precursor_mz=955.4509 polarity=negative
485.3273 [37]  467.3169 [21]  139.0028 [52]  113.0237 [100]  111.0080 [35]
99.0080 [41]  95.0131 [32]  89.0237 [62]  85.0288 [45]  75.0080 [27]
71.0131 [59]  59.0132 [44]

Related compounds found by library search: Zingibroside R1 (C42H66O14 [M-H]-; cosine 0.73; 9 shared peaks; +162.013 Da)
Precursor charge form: [M-H]-
Elemental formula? C47H72O20
Determine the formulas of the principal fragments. 113.0237 C5H5O3-, 89.0237 C3H5O3-, 71.0131 C3H3O2-
Predicted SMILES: CC1(C)CCC2(C(=O)OC3OC(CO)C(O)C(O)C3O)CCC3(C)C(=CCC4C5(C)CC(O)C(OC6OC(C(=O)O)C(O)C(OC7OCC(O)C(O)C7O)C6O)C(C)(C=O)C5CCC43C)C2C1
Title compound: Celosin H
Instrument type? Orbitrap ID-X
CE: NCE 45
